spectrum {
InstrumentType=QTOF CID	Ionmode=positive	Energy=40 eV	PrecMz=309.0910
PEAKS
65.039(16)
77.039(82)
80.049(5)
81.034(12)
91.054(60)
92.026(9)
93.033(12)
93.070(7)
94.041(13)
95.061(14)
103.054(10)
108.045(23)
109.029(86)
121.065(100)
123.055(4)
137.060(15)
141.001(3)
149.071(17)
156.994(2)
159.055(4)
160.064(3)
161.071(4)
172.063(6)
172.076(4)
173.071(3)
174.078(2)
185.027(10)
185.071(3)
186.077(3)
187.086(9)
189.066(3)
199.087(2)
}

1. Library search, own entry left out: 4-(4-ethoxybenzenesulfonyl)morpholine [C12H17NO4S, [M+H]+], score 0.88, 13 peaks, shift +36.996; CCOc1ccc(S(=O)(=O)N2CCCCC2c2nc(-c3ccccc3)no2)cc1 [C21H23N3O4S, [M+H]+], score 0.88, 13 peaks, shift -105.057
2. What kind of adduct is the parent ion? [M+H]+
3. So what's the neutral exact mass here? 308.0831
4. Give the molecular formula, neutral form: C14H16N2O4S
5. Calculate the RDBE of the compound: 8
6. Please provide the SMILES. CCOc1ccc(S(=O)(=O)Nc2nocc2C2CC2)cc1
